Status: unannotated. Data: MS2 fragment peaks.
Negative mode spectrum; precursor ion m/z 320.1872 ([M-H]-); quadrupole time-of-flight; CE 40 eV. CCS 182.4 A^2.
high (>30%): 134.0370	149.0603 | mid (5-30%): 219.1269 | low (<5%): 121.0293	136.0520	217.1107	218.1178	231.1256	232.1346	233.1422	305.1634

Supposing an [M-H]- ion, M works out to 320.1872 + 1.0073 = 321.1945 Da.
Elemental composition C18H27NO4 (+1.5 ppm, RDBE 6), picked from 17 formulas within 10 ppm.
Fragment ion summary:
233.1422 C14H19NO2-, loss of C4H7O2
219.1269 C13H17NO2-, loss of C5H9O2
149.0603 C9H9O2-, loss of C9H17NO2
134.0370 C8H6O2-, loss of C10H20NO2
121.0293 C7H5O2-, loss of C11H21NO2
Fragmentation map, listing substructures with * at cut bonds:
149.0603 *Cc1ccc(OC)c(OC)c1
These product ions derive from C(=O)(O)CCN1CCCCC1CCc1ccc(OC)c(OC)c1, molecular formula C18H27NO4.
